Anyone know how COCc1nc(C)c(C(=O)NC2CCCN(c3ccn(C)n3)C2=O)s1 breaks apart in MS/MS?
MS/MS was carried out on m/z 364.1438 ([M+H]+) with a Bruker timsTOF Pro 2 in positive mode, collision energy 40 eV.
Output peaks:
strong (above 30% of base peak): 98.0605 [C5H8NO+] / 150.1031 [C8H12N3+] / 170.0278 [C7H8NO2S+] | medium (5-30%): 110.0718 [C5H8N3+] / 142.0327 [C6H8NOS+] / 172.0238 / 221.1034 [C10H13N4O2+] / 287.0962 [C14H15N4OS+] | weak (below 5%): 112.0217 [C5H6NS+] / 193.1089 [C9H13N4O+] / 259.1010 / 314.1060 [C15H16N5OS+]
CCS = 190.5
